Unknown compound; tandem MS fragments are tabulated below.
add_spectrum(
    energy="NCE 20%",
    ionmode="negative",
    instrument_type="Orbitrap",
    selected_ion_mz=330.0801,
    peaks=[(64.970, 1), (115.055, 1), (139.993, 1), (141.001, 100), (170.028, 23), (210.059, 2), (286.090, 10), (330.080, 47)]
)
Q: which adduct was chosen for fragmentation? [M-H]-
Which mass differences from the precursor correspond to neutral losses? CO2 (carbon dioxide) to 286.090
Neutral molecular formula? C17H17NO4S
Suggested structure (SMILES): CN(C1CCc2ccccc21)S(=O)(=O)c1ccc(C(=O)O)cc1
